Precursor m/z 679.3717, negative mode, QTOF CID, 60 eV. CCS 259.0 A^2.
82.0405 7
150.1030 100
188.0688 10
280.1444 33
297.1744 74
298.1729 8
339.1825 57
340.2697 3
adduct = [2M-H]-
neutral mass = 340.1899
formula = C19H24N4O2
fragments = 339.1825 C19H23N4O2-; 297.1744 C17H21N4O-; 280.1444 C17H18N3O-; 150.1030 C8H12N3-; 82.0405 C3H4N3-
rdbe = 10
smiles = CC(=O)NC(CC(=O)Nc1ccnn1C1CCCC1)c1ccccc1
